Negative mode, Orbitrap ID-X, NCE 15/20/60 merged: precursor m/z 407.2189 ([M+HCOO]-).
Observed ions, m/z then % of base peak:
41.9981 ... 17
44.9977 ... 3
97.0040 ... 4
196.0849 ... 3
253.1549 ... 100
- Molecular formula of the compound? C20H30N2O4
- Any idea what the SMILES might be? O=CC(CC(C)C)NC(=O)C(NC(=O)OCc1ccccc1)C(C)CC
- What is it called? Z-Ile-Leu-aldehyde
